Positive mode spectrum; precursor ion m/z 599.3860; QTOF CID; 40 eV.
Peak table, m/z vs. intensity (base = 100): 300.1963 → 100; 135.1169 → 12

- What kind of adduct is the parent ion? [2M+H]+
- Assigned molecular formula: C19H25NO2
- What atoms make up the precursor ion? C38H51N2O4+
- Which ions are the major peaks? 300.1963 C19H26NO2+, 135.1169 C10H15+
- Substructure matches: amide, methoxy, benzene ring
- Assigned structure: COc1ccccc1CC(=O)NC12CC3CC(CC(C3)C1)C2
- Name: N-(adamantan-1-yl)-2-(2-methoxyphenyl)acetamide
